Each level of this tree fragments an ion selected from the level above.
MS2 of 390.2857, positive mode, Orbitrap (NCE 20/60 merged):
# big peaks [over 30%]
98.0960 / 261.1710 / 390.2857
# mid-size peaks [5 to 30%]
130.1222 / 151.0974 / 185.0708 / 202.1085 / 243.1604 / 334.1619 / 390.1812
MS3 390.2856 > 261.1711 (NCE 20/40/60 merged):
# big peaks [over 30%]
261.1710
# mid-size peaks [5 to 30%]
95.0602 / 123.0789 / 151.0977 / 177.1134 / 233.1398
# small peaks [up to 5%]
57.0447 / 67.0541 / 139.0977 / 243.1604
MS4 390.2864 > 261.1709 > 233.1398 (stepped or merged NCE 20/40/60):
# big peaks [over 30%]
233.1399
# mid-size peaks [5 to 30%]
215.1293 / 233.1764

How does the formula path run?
C21H36N5O2+ -(C7H15NO)-> C14H21N4O+ -(C2H4)-> C12H17N4O+
adduct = [M+H]+
formula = C21H35N5O2
name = 3-{1-[6-(ETHYLAMINO)PYRIMIDIN-4-YL]PIPERIDIN-4-YL}-1-[4-(METHOXYMETHYL)PIPERIDIN-1-YL]PROPAN-1-ONE
smiles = CCNc1cc(N2CCC(CCC(=O)N3CCC(COC)CC3)CC2)ncn1
